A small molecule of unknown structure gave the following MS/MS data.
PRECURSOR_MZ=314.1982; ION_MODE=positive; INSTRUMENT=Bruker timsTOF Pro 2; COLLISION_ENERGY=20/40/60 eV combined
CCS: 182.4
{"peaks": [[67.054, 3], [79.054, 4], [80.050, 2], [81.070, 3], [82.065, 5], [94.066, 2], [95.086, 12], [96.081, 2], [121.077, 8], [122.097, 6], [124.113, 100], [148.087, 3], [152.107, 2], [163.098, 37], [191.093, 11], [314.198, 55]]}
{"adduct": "[M+H]+", "formula": "C17H23N5O", "smiles": "CN(C)c1ccc(-c2noc(C34CCCCC3NCC4)n2)nc1"}
